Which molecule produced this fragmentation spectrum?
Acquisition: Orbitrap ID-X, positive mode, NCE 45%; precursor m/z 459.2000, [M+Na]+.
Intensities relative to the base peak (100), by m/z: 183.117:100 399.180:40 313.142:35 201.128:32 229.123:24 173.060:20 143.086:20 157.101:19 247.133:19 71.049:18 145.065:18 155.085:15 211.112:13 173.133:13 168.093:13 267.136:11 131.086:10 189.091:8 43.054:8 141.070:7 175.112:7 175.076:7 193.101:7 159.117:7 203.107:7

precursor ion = C23H32NaO8+
formula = C23H32O8
rdbe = 8
class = Terpene lactones
np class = Terpenoids / Sesquiterpenoids / Germacrane sesquiterpenoids
smiles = O(CCCC(C)C1=C(COC(=O)C(C)C)CC2OC(=O)C(=C)C2C1OC(C)=O)C(C)=O
reported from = Eriophyllum lanatum
